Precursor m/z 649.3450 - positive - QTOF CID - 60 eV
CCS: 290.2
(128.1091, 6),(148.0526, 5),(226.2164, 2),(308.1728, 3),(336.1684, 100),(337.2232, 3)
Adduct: [2M+Na]+
Formula: C18H23N3O2
Fragments: 336.1684 C18H23N3NaO2+, 308.1728 C17H23N3NaO+
Smiles: CC(C)CC(NC(=O)c1cnn2c1OCCC2)c1ccccc1
Name: N-(3-methyl-1-phenylbutyl)-5H,6H,7H-pyrazolo[3,2-b][1,3]oxazine-3-carboxamide
